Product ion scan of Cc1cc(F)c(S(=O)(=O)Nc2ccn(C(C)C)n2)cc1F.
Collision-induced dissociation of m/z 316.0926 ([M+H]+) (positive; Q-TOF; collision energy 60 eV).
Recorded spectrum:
(181.058, 64) (175.003, 66)(C7H5F2OS+) (161.052, 14) (154.046, 9) (153.039, 16) (152.032, 14) (134.041, 12) (127.037, 54)(C7H5F2+) (115.036, 11)(C6H5F2+) (107.030, 10) (83.049, 100) (82.041, 36)
CCS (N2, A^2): 166.7
